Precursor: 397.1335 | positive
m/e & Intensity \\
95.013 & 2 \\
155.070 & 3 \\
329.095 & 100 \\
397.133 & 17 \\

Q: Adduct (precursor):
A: [M+H]+
Q: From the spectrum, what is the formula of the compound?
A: C20H20N4O3S
Q: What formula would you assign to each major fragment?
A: 329.095 C17H17N2O3S+
Q: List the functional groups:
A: amide; benzene ring; furan; imidazole; thiazole
Q: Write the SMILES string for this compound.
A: CCOc1ccc2nc(N(CCCn3ccnc3)C(=O)c3ccco3)sc2c1
Q: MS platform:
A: Orbitrap ID-X
Q: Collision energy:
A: NCE 20%
